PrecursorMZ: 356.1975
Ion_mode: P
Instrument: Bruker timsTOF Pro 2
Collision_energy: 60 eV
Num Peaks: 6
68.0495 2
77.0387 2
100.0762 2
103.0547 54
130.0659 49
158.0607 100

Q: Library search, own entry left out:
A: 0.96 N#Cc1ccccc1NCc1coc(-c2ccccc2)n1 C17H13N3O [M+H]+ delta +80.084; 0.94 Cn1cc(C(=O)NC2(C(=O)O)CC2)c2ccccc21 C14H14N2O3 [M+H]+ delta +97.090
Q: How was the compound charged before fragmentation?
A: [M+H]+
Q: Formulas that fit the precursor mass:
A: C13H25N9OS (-0.2 ppm), C11H27FN7O3P (+1.5 ppm), C20H25N3O3 (+1.8 ppm), C18H27F2N3S (+2.4 ppm), C17H32ClF2NS (-2.8 ppm); 45 CHNOPSFCl formulas within 10 ppm
Q: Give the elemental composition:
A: C20H25N3O3
Q: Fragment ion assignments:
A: 158.0607 C10H8NO+, 130.0659 C9H8N+
Q: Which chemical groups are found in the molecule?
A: amide; methoxy; benzene ring; indole; pyrrolidine
Q: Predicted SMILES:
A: COC1CC(C(=O)N2CCCC2)N(C(=O)c2cc3ccc(C)cc3[nH]2)C1
